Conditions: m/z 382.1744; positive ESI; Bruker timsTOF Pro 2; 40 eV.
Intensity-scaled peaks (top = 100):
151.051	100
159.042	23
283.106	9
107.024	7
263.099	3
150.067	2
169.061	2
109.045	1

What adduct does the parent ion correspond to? [M+H]+. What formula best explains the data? C19H22F3N3O2. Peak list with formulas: 159.042 C8H6F3+; 151.051 C7H7N2O2+; 107.024 C5H3N2O+. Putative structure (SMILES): CC(C)CN(Cc1cccc(C(F)(F)F)c1)C(=O)c1cn2c(n1)COCC2.
